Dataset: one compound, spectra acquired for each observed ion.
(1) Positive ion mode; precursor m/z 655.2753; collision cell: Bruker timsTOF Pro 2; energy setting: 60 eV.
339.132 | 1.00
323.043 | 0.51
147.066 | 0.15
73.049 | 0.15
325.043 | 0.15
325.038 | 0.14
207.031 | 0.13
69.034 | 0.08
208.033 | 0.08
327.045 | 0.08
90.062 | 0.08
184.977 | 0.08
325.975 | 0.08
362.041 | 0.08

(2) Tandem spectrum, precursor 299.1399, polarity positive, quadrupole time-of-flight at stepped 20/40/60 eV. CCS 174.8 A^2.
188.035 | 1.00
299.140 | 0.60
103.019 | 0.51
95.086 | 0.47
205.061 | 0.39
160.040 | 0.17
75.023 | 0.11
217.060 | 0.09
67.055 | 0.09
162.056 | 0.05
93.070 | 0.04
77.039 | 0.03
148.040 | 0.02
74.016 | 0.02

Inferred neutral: 316.1430 from 655.2753 as [2M+Na]+; 316.1432 from 299.1399 as [M+H-H2O]+
1. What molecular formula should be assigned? C17H20N2O4
2. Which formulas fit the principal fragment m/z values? from the [M+H-H2O]+ precursor, 205.061 C10H9N2O3+; 188.035 C10H6NO3+; 160.040 C9H6NO2+; 103.019 C7H3O+; 95.086 C7H11+
3. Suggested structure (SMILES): CN1C(=O)c2ccc(C(=O)NCC3CCCCC3O)cc2C1=O
